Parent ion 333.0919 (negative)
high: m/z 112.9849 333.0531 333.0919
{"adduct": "[M-H]-", "formula": "C16H18N2O4S", "precursor_ion": "C16H17N2O4S-", "rdbe": "9", "instrument": "Orbitrap ID-X", "collision_energy": "NCE 20%"}
